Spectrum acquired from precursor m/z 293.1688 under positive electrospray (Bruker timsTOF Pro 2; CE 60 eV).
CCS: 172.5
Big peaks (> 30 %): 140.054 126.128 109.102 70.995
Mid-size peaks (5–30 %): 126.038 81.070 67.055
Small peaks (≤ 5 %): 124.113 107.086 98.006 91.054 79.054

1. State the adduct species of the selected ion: [M+H]+
2. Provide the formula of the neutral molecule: C16H24N2OS
3. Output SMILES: C1C2CCCC(C2)CN1C(=O)Cc1csc(C(C)C)n1
4. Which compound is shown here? 1-{3-azabicyclo[3.3.1]nonan-3-yl}-2-[2-(propan-2-yl)-1,3-thiazol-4-yl]ethan-1-one
